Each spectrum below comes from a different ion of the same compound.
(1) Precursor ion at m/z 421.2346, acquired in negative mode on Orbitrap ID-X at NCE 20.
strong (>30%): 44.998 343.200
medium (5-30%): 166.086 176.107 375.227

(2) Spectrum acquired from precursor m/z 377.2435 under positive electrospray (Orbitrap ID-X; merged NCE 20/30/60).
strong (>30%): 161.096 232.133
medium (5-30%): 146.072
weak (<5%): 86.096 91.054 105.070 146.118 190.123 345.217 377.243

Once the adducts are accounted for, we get 376.2364 from 421.2346 as [M+HCOO]-; 376.2362 from 377.2435 as [M+H]+.
Formula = C21H32N2O4
Fragments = from the [M+HCOO]- precursor, 44.998 CHO2-
Smiles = COC(=O)C(CC(C)C)NC(=O)CCNC(=O)c1ccc(C(C)(C)C)cc1
